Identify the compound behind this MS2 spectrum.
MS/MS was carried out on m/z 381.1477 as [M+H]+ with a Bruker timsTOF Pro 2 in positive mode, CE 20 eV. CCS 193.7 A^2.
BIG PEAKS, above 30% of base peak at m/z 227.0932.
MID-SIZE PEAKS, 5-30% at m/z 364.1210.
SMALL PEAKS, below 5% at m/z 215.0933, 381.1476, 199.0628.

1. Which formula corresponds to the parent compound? C19H17FN6O2
2. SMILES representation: c12ccccc1c(=O)n(CC)c1nnc(CNc3ccc(C(N)=O)c(F)c3)n21
